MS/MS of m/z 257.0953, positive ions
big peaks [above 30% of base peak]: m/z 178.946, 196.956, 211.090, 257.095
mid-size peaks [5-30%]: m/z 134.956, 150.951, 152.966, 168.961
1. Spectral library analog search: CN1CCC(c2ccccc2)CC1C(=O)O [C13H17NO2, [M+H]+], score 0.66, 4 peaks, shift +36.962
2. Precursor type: [M+H]+
3. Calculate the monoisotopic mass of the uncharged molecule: 256.0882
4. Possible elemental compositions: C11H16N2O3S (-0.5 ppm), C10H18ClFO4 (+1.0 ppm), C9H18FO5P (+1.7 ppm), C6H17ClN6OS (+2.8 ppm); 12 CHNOPSFCl formulas within 5 ppm
5. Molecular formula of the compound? C11H16N2O3S
6. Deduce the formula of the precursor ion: C11H17N2O3S+
7. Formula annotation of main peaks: 211.090 C10H15N2OS+
8. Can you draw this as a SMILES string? Cc1ncsc1C(=O)NC(C(=O)O)C(C)(C)C
9. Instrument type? Orbitrap ID-X
10. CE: 20% (normalized)
